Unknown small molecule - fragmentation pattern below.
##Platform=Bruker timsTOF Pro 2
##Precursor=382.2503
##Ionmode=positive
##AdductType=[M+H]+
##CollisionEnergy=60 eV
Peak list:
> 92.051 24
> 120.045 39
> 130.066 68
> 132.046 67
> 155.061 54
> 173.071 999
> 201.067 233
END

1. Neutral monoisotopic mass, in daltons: 381.2416
2. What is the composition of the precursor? C23H32N3O2+
3. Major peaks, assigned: 201.067 C11H9N2O2+; 173.071 C10H9N2O+; 155.061 C10H7N2+
4. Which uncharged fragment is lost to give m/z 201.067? C12H23N
5. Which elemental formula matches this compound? C23H31N3O2
6. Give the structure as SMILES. O=C(CCc1nc2ccccc2c(=O)[nH]1)N1CCCC1CCC1CCCCC1
7. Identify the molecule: 2-{3-[2-(2-cyclohexylethyl)pyrrolidin-1-yl]-3-oxopropyl}-3,4-dihydroquinazolin-4-one
